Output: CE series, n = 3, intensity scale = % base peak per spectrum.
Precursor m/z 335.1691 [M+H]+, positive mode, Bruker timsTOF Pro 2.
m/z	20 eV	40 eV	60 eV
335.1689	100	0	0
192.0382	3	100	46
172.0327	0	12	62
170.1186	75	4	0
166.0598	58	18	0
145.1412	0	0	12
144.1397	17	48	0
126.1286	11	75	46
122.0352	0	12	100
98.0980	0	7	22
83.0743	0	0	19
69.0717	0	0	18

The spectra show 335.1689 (C14H22F3N4O2+) as the strongest signal at low energy, with 122.0352 (C5H4N3O+) taking its place at high energy.
Q: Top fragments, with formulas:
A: 170.1186 C9H16NO2+; 166.0598 C5H7F3N3+; 144.1397 C8H18NO+; 126.1286 C8H16N+; 122.0352 C5H4N3O+; 98.0980 C6H12N+; 83.0743 C5H9N+; 69.0717 C5H9+
Q: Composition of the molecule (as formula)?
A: C14H21F3N4O2
Q: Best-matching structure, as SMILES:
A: CCC1(CO)CCCN(C(=O)Nc2ccn(CC(F)(F)F)n2)C1
